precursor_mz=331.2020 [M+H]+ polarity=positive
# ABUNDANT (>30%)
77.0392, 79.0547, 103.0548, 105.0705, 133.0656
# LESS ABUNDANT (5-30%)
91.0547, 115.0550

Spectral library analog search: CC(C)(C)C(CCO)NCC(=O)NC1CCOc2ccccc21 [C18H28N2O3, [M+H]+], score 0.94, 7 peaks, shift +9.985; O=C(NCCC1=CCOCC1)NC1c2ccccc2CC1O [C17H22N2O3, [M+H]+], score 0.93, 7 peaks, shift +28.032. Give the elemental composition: C19H26N2O3. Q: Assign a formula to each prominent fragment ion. 133.0656 C9H9O+, 105.0705 C8H9+, 103.0548 C8H7+. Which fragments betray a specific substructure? 91.0547 = benzyl/tropylium; 77.0392 = phenyl. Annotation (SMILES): NC(=O)C1CCOC1C1CCN(C(=O)c2ccccc2CC)CC1. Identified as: (2R,3S)-2-[1-(2-ethylbenzoyl)piperidin-4-yl]oxolane-3-carboxamide. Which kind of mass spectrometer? Bruker timsTOF Pro 2. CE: 60 eV. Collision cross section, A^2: 180.3.
